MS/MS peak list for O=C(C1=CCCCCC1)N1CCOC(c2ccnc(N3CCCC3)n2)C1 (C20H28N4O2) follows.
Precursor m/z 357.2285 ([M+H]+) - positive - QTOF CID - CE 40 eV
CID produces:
peak_mz=166.1233; intensity=1000; ion=C10H16NO+ / peak_mz=95.0857; intensity=909; ion=C7H11+ / peak_mz=192.1138; intensity=729; ion=C10H14N3O+ / peak_mz=123.0808; intensity=541; ion=C8H11O+ / peak_mz=67.0542; intensity=110; ion=C5H7+ / peak_mz=150.0667; intensity=105; ion=C7H8N3O+ / peak_mz=93.0701; intensity=63; ion=C7H9+ / peak_mz=235.1557; intensity=57; ion=C12H19N4O+ / peak_mz=112.0758; intensity=48; ion=C6H10NO+ / peak_mz=190.0984; intensity=37; ion=C10H12N3O+ / peak_mz=357.2269; intensity=33; ion=C20H29N4O2+ / peak_mz=233.1404; intensity=29; ion=C12H17N4O+
CCS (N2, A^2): 192.7
